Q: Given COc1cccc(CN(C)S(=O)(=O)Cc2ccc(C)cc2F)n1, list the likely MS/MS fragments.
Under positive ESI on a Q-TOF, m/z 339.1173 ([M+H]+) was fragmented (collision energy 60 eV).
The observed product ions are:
77.0395 (29) 97.0456 (6) [C6H6F+] 102.0468 (3) [C8H6+] 103.0548 (39) 121.0457 (2) [C8H6F+] 122.0587 (4) [C7H8NO+] 123.0611 (100) [C8H8F+]
CCS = 173.6
